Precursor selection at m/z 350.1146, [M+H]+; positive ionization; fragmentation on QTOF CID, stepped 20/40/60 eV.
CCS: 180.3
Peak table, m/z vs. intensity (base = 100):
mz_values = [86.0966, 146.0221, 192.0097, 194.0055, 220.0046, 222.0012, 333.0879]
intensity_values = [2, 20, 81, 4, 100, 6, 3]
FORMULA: C14H18F3N3O2S
SMILES: CC(C)(C)C(NC(=O)CSc1ccc(C(F)(F)F)cn1)C(N)=O
